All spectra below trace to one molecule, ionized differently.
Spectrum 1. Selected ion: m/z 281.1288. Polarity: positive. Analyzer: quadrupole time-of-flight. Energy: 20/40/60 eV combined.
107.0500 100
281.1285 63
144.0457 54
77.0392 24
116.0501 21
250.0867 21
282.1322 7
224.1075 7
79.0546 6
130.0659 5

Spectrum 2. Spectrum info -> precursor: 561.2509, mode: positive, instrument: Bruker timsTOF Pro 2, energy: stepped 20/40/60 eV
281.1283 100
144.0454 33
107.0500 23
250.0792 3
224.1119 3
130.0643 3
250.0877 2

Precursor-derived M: 280.1215 from 281.1288 as [M+H]+, 280.1218 from 561.2509 as [2M+H]+.
Identify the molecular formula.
C17H16N2O2
Fragment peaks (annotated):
from the [M+H]+ precursor, 250.0867 C16H12NO2+; 144.0457 C9H6NO+; 116.0501 C8H6N+; 107.0500 C7H7O+; 77.0392 C6H5+
Which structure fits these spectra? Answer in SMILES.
CN(Cc1cccc(O)c1)C(=O)c1cccc2[nH]ccc12
